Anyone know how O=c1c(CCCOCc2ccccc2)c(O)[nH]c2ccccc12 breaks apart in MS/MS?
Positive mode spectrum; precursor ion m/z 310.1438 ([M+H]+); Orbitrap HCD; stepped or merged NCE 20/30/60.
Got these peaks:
peak_list:
  55.018: 3  # C3H3O+
  91.054: 74  # C7H7+
  120.044: 2
  146.060: 2  # C9H8NO+
  174.055: 46  # C10H8NO2+
  184.075: 2  # C12H10NO+
  202.086: 100  # C12H12NO2+
